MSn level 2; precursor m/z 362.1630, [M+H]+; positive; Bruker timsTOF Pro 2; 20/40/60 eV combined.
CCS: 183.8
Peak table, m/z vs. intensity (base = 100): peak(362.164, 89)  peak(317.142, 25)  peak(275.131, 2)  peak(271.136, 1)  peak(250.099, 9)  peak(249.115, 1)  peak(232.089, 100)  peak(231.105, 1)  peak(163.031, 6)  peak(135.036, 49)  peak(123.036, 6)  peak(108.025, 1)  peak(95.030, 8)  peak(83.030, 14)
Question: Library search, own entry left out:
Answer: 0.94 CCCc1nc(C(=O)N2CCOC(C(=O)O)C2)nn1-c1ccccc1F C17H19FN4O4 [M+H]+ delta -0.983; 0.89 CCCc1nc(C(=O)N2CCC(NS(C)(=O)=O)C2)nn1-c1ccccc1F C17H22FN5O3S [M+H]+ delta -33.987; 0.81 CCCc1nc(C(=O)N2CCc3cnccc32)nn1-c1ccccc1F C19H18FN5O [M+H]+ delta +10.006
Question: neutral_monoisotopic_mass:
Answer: 361.1550
Question: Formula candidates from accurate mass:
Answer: C14H29F2NO3S2 (+0.1 ppm), C17H20FN5O3 (+2.0 ppm), C12H27NO11 (-7.4 ppm); 66 CHNOPSFCl formulas within 10 ppm
Question: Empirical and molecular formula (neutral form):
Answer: C17H20FN5O3
Question: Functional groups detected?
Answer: amide, benzene ring, morpholine, aryl fluoride
Question: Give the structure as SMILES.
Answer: CCCc1nc(C(=O)N2CCOC(C(N)=O)C2)nn1-c1ccccc1F
